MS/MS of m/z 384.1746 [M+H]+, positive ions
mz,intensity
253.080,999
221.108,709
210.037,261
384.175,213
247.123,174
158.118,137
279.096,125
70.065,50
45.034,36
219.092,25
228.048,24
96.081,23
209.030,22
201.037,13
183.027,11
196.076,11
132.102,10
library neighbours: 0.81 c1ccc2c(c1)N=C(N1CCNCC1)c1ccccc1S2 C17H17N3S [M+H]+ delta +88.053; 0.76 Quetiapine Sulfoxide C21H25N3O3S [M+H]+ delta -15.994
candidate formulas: C17H28ClF2NO4 (-0.4 ppm), C21H25N3O2S (+1.5 ppm), C12H26ClN7O5 (-2.8 ppm), C18H23F2N3O4 (+4.3 ppm), C16H25F4N3OS (+4.9 ppm); 37 CHNOPSFCl formulas within 5 ppm
formula: C21H25N3O2S
fragments: 253.080 C15H13N2S+, 247.123 C17H15N2+, 221.108 C15H13N2+, 210.037 C13H8NS+, 158.118 C8H16NO2+
rdbe: 11
class: Benzothiazepines / Dibenzothiazepines
groups: alcohol, tertiary amine, benzene ring, piperazine
smiles: OCCOCCN1CCN(C2=Nc3ccccc3Sc3ccccc32)CC1
name: quetiapine
instrument: Orbitrap ID-X
collision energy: NCE 20/30/60 merged
